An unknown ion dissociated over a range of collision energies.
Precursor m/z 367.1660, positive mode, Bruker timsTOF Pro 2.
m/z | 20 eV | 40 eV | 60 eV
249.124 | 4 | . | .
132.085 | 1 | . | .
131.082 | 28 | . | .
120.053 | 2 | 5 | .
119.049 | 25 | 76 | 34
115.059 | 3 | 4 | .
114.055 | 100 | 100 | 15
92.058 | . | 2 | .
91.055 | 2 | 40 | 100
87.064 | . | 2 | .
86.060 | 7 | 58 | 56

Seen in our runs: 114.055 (C5H8NO2+) tops the low-energy scan, 91.055 (C7H7+) tops the high-energy scan.
What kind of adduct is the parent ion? [M+H]+. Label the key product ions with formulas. 131.082 C5H11N2O2+, 119.049 C8H7O+, 114.055 C5H8NO2+, 91.055 C7H7+, 86.060 C4H8NO+. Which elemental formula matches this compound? C21H22N2O4. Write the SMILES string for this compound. O=C(CCCC(=O)NC1COc2ccccc21)NC1COc2ccccc21.
